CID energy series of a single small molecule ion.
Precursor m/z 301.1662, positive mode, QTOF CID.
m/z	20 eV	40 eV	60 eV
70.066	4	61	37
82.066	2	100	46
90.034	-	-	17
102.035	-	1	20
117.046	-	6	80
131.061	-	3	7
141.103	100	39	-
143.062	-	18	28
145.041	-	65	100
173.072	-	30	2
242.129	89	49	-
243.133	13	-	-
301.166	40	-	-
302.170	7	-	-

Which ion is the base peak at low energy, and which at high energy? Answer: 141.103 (C7H13N2O+) and 145.041 (C8H5N2O+), respectively.
PRECURSOR_TYPE: [M+H]+
Best-fit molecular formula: C16H20N4O2
Name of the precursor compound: 1-{2-[(2-cyanophenyl)carbamoyl]ethyl}-N-methylpyrrolidine-2-carboxamide
Report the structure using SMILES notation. CNC(=O)C1CCCN1CCC(=O)Nc1ccccc1C#N
